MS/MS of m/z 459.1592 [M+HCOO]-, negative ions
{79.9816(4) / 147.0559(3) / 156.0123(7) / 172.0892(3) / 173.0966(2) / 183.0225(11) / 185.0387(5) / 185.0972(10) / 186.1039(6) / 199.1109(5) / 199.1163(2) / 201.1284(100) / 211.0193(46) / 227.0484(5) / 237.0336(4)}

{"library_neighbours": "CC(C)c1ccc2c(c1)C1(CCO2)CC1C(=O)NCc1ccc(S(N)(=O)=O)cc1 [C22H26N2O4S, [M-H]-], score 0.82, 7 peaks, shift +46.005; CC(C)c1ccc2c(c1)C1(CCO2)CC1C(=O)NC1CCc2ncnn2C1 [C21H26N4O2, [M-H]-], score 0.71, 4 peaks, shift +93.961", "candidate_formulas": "C22H26N2O4S (-0.8 ppm), C16H27N6O3PS (+1.7 ppm), C24H28Cl2N2 (-4.7 ppm), C23H24F2N2OS (+7.9 ppm); 155 CHNOPSFCl formulas within 10 ppm", "formula": "C22H26N2O4S", "groups": "amide, sulfonamide, benzene ring", "smiles": "CC(C)c1ccc2c(c1)C1(CCO2)CC1C(=O)NCc1cccc(S(N)(=O)=O)c1", "instrument": "Bruker timsTOF Pro 2", "collision_energy": "60 eV", "ccs": "206.9"}
